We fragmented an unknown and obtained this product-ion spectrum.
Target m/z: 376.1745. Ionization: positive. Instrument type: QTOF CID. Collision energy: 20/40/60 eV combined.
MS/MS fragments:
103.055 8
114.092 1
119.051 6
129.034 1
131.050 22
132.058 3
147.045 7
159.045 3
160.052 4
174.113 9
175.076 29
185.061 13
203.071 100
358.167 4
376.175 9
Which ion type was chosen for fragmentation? [M+H]+. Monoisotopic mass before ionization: 375.1682. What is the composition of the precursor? C20H26NO6+. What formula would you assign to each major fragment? 203.071 C12H11O3+; 175.076 C11H11O2+; 131.050 C9H7O+. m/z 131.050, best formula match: C9H7O+. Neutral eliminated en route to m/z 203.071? C8H15NO3. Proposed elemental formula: C20H25NO6. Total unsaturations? 9. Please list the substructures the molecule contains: carboxylic acid, amide, benzene ring. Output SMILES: O=C(O)CCN(C(=O)C1CC1c1ccc2c(c1)OCCO2)C1CCOCC1.
